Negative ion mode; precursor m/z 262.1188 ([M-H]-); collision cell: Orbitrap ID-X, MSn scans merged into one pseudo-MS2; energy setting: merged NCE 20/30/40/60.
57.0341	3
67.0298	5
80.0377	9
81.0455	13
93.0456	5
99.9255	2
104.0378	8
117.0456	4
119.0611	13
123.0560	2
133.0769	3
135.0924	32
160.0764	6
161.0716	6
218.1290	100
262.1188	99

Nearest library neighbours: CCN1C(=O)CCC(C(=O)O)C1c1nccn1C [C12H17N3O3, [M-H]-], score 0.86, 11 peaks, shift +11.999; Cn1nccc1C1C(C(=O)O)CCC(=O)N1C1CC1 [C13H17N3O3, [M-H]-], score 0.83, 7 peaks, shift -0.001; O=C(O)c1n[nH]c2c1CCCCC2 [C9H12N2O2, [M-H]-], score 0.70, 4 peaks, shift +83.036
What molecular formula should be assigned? C13H17N3O3
Which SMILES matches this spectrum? C(=O)(O)C1CCC(=O)N(C2CC2)C1c1cncn1C
